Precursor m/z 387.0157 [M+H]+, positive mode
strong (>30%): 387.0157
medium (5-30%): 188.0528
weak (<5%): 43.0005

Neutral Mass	386.0088
Formula	C18H15BrN2OS
Fragments	188.0528 C11H10NS+
Smiles	Cc1nc(-c2ccccc2)sc1CNC(=O)c1cccc(Br)c1
Instrument	Orbitrap ID-X
Collision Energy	20% (normalized)
